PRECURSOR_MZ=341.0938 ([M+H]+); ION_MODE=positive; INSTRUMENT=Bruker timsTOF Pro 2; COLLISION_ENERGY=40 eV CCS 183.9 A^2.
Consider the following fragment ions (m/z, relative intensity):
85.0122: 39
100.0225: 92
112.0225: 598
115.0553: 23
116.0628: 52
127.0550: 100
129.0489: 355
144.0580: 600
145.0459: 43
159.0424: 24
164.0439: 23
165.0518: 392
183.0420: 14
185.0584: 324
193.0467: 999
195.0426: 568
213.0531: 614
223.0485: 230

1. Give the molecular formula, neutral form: C16H15F3N2OS
2. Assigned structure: O=C(NCCc1cscn1)C1CC1c1cccc(C(F)(F)F)c1
